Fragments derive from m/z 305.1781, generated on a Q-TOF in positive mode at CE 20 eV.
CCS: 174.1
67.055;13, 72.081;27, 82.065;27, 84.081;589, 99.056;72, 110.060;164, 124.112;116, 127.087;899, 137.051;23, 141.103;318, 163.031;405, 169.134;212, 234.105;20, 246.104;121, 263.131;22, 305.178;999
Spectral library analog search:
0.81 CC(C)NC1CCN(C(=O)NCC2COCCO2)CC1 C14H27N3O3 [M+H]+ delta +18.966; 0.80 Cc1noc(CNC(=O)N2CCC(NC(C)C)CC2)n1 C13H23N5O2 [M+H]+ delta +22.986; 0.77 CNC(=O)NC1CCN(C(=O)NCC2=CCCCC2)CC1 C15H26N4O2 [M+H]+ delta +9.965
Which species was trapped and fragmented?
[M+H]+
Exact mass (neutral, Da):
304.1699
Which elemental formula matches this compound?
C16H21FN4O
Hydrogen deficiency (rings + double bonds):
8
Tentative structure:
CC(C)NC1CCN(c2nc(-c3ccc(F)cc3)no2)CC1
Proposed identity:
1-[3-(4-fluorophenyl)-1,2,4-oxadiazol-5-yl]-N-(propan-2-yl)piperidin-4-amine
